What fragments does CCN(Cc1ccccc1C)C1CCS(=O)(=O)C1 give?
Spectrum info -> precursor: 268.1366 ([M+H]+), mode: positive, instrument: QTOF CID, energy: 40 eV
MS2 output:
pic 105.071 / 1000 "C8H9+"
pic 77.040 / 82 "C6H5+"
pic 103.055 / 74 "C8H7+"
pic 79.055 / 74 "C6H7+"
CCS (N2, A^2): 158.3
